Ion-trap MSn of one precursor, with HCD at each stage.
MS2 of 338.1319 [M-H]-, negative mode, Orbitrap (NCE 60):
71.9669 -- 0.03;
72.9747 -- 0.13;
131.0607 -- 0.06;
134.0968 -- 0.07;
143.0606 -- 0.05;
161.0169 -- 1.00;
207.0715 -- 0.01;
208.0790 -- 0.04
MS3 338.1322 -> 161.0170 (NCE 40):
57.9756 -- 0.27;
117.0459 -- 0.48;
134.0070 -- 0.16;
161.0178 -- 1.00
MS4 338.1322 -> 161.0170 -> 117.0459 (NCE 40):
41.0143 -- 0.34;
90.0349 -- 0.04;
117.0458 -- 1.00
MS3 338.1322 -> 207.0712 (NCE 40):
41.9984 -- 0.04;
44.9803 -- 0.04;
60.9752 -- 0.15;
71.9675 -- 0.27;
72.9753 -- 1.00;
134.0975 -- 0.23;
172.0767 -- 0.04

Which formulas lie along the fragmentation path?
C19H20N3OS- -(C11H15NO)-> C8H5N2S- -(CS)-> C7H5N2-
C19H20N3OS- -(C8H7N2)-> C11H13NOS-
Elemental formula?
C19H21N3OS
Compound:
2-[(1H-benzimidazol-2-ylmethyl)sulfanyl]-N-mesitylacetamide
Structure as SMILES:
c1c(C)cc(C)c(NC(=O)CSCc2nc3ccccc3[nH]2)c1C
